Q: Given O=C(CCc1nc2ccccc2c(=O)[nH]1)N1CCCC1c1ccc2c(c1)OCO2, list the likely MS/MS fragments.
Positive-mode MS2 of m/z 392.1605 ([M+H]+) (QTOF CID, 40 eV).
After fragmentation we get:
117.0707=10 [C9H9+]; 145.0656=4 [C10H9O+]; 173.0714=34 [C10H9N2O+]; 175.0760=7 [C11H11O2+]; 201.0665=100 [C11H9N2O2+]
